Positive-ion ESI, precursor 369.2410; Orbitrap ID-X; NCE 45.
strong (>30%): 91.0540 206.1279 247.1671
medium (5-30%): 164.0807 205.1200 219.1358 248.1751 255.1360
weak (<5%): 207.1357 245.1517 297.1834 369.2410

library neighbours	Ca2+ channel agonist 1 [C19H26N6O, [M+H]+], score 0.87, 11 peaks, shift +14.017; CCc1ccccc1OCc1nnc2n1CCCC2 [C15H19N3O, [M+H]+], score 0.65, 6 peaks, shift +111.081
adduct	[M+H]+
formula	C20H28N6O
class	Imidazopyrimidines / Purines and purine derivatives
smiles	CCC(CO)Nc1nc(N(C)Cc2ccccc2)c2ncn(C(C)C)c2n1
name	Aftin-4
